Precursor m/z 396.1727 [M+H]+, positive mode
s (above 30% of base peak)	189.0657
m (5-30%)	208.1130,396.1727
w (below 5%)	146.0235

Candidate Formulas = C22H22FN3O3 (+2.3 ppm), C13H29Cl2F2N5O2 (-3.1 ppm), C17H23ClFN7O (+4.5 ppm), C22H22F5N (-4.6 ppm); 50 CHNOPSFCl formulas within 5 ppm
Formula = C22H22FN3O3
Fragments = 208.1130 C12H15FNO+, 189.0657 C10H9N2O2+
Groups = ketone; tertiary amine; benzene ring; piperidine; pyrimidine; aryl fluoride
Smiles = C(=O)(c1ccc(F)cc1)C1CCN(CCn2c(=O)[nH]c3ccccc3c2=O)CC1
Name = Ketanserin
Instrument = Orbitrap ID-X
Collision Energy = NCE 30
